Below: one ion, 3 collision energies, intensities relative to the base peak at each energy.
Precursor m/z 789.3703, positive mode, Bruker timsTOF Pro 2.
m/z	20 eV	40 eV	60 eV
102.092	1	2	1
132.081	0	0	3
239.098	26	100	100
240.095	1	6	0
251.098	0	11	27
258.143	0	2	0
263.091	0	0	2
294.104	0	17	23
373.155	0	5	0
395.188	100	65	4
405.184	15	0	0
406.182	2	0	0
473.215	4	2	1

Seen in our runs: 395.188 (C22H24FN4O2+) tops the low-energy scan, 239.098 (C15H12FN2+) tops the high-energy scan.
Adduct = [2M+H]+
Formula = C22H23FN4O2
Smiles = O=C(NCc1cn(-c2ccccc2)nc1-c1ccc(F)cc1)NC1CCCOC1
